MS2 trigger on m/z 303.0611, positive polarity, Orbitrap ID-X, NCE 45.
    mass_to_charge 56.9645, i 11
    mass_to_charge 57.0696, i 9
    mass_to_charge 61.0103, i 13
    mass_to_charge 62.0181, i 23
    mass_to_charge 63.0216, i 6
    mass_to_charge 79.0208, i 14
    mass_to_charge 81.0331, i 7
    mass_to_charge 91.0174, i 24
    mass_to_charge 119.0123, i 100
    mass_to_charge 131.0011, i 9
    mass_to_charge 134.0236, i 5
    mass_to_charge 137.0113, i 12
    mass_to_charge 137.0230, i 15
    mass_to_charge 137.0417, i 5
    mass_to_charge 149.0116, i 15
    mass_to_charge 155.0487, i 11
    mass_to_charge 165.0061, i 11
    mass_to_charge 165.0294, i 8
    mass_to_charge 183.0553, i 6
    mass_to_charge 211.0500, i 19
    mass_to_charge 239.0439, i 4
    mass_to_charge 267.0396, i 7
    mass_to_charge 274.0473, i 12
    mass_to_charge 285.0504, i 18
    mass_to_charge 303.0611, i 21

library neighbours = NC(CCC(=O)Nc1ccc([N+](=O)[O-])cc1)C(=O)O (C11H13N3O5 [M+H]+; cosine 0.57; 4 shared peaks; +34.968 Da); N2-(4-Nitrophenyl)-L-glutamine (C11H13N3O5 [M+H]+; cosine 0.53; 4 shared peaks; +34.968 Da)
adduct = [M+H]+
neutral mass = 302.0539
formula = C14H10N2O6
neutral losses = H2O (water) to 285.0504, H4O2 (two waters) to 267.0396
name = Olsalazine
smiles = O=C(O)c1cc(N=Nc2ccc(O)c(C(=O)O)c2)ccc1O
